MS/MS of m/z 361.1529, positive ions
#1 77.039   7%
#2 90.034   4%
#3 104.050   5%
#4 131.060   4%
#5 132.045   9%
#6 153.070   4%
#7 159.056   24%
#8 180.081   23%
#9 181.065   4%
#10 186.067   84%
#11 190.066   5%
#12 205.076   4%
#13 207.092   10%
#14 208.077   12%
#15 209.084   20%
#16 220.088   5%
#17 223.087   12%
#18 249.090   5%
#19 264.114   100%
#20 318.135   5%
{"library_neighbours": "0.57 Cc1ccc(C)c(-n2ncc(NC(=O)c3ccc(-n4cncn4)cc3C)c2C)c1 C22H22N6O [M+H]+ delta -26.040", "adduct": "[M+H]+", "neutral_mass": "360.1447", "formula": "C18H16N8O", "precursor_ion": "C18H17N8O+", "diagnostic_ions": "77.039 = phenyl", "smiles": "Cc1nnnn1-c1cccc(NC(=O)c2ccccc2Cn2cncn2)c1", "instrument": "Bruker timsTOF Pro 2", "collision_energy": "stepped 20/40/60 eV", "ccs": "180.8"}
